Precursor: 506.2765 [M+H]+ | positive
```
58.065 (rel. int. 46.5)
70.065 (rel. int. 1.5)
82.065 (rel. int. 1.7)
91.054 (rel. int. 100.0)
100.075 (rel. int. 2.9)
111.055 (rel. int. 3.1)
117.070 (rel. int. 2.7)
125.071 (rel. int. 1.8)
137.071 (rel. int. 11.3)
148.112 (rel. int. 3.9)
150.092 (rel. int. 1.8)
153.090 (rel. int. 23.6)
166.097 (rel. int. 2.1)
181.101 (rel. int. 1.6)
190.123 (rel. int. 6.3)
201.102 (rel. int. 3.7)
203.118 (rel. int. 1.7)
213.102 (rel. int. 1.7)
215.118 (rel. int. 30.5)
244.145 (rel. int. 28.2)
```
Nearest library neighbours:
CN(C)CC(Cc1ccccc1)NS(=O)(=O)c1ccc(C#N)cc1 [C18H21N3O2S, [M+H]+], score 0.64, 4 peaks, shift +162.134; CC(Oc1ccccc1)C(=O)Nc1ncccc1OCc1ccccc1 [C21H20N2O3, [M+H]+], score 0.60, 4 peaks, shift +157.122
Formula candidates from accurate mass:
C28H35N5O4 (+0.6 ppm), C23H36ClN9O2 (+2.3 ppm), C21H46ClFN3O3PS (+4.4 ppm), C18H36ClF4N9O (+4.9 ppm); 84 CHNOPSFCl formulas within 5 ppm
Q: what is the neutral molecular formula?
C28H35N5O4
Fragmentation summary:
215.118 C13H15N2O+; 91.054 C7H7+; 58.065 C3H8N+
Indicative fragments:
91.054 = benzyl/tropylium
Canonical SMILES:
CN1N=C2CCN(C(=O)C(COCc3ccccc3)NC(=O)C(C)(C)N)CC2(Cc2ccccc2)C1=O
Name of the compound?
Capromorelin
Instrument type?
Orbitrap ID-X
Collision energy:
60% (normalized)
